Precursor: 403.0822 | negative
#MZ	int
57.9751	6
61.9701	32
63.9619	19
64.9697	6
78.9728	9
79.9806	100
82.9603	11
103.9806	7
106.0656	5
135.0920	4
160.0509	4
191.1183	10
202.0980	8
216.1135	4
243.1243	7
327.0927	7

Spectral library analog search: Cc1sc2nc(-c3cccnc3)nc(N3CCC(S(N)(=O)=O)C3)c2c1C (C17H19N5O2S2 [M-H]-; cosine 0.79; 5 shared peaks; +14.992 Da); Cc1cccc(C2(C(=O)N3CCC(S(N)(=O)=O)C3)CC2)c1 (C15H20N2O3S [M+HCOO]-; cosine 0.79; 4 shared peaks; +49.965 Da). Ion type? [M+Cl]-. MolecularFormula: C13H19F3N4O3S. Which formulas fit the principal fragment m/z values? 79.9806 H2NO2S-, 63.9619 O2S-, 61.9701 NOS-. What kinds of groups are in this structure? amide, sulfonamide, piperidine, pyrazole, trifluoromethyl. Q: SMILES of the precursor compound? Cc1nn(CC(F)(F)F)cc1C(=O)N1CCCC(CS(N)(=O)=O)C1. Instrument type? Orbitrap ID-X. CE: NCE 60%.
